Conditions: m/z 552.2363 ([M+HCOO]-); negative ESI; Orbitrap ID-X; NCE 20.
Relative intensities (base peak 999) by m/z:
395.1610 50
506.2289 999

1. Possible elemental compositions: C21H30F5N7O2 (0.0 ppm), C29H29N7O2 (-0.3 ppm), C26H38NO7P (-1.0 ppm), C28H42ClNOS2 (-3.0 ppm), C20H35ClF5N5O2 (-3.6 ppm); 119 CHNOPSFCl formulas within 5 ppm
2. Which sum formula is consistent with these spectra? C29H29N7O2
3. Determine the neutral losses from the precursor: CH2O2 (formic acid from the adduct) to 506.2289
4. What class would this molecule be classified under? Benzene and substituted derivatives / Anilides
5. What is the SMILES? Cc1cc(NC(=O)c2cccc(NC(=O)C=CCN(C)C)c2)ccc1Nc1nccc(-c2cccnc2)n1
6. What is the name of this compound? JNK-IN-8
